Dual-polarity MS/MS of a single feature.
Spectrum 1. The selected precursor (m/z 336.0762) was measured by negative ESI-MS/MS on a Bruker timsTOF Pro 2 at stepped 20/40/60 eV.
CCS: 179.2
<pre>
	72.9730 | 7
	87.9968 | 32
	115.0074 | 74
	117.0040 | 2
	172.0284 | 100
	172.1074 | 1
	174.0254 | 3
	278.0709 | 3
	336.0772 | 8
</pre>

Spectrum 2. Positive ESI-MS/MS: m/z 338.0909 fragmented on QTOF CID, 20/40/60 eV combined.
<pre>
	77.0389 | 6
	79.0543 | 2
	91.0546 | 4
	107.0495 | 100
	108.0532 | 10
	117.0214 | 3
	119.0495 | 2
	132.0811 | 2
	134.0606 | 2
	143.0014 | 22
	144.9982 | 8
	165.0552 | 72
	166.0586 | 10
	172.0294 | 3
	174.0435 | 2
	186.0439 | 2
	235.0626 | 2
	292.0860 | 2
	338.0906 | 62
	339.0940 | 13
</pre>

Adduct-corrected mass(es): 337.0835 from 336.0762 as [M-H]-, 337.0836 from 338.0909 as [M+H]+.
Formula	C15H16ClN3O4
Fragments	from the [M-H]- precursor, 172.0284 C6H7ClN3O-; 115.0074 C4H4ClN2-
Smiles	c1cc(CN(C)C(=O)c2c(Cl)cnn2C)ccc1OCC(=O)O
